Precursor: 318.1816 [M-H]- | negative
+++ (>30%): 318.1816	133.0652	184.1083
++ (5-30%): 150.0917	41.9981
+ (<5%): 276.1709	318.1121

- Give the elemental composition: C17H25N3O3
- What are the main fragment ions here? 276.1709 C15H22N3O2-, 184.1083 C8H14N3O2-, 150.0917 C9H12NO-, 133.0652 C9H9O-, 41.9981 CNO-
- Elucidated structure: CC(=O)N1CCC(NC(=O)NC(C)Cc2ccc(O)cc2)CC1
- Which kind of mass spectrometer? Orbitrap ID-X
- Energy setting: 20% (normalized)
